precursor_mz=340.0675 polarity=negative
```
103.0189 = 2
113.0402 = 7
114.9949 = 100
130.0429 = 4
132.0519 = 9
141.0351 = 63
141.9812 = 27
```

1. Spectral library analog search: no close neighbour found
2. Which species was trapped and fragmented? [M-H]-
3. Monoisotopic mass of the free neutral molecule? 341.0743
4. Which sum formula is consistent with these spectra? C15H14ClF2N3O2
5. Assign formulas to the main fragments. 141.9812 C4HClN3O-; 141.0351 C10H5O-; 113.0402 C9H5-
6. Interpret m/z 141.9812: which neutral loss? C11H12F2O
7. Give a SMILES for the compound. Cn1cc(Cl)c(NC(=O)C2CC2c2ccc(OC(F)F)cc2)n1
8. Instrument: Bruker timsTOF Pro 2
9. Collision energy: 60 eV
10. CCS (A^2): 185.9
